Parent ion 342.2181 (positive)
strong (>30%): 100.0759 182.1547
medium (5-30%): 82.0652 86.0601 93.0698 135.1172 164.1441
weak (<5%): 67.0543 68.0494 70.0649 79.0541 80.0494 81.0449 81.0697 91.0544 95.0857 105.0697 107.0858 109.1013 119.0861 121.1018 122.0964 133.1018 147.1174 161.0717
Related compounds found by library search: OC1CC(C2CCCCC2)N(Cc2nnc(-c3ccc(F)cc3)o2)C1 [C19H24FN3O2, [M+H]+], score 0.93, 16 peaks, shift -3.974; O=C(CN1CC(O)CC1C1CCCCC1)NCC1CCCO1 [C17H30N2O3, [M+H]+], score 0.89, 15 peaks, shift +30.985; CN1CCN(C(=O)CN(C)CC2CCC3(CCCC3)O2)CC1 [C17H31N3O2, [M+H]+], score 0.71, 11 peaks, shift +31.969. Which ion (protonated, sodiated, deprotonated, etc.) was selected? [M+H]+. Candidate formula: C20H27N3O2. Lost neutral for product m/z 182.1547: C9H8N2O. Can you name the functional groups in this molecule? amide, alcohol, tertiary amine, nitrile, benzene ring, pyrrolidine. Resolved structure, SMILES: C1(O)CC(C2CCCCC2)N(CCC(=O)Nc2ccccc2C#N)C1. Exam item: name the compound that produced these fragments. N-(2-cyanophenyl)-3-(2-cyclohexyl-4-hydroxypyrrolidin-1-yl)propanamide. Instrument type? Bruker timsTOF Pro 2. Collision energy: 40 eV. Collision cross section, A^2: 182.0.
